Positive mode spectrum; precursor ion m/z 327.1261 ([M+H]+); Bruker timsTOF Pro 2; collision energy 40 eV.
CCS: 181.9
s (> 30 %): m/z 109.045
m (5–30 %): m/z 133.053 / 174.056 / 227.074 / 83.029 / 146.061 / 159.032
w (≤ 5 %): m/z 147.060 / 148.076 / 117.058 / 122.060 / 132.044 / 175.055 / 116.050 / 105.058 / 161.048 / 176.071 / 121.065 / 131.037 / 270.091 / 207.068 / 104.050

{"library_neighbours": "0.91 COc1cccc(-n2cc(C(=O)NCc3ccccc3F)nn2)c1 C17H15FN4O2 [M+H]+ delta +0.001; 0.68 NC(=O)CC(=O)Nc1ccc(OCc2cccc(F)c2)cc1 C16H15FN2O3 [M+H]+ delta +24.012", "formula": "C17H15FN4O2", "precursor_ion": "C17H16FN4O2+", "rdbe": "12", "groups": "amide, methoxy, benzene ring, aryl fluoride", "smiles": "COc1ccc(-n2cc(C(=O)NCc3ccccc3F)nn2)cc1"}
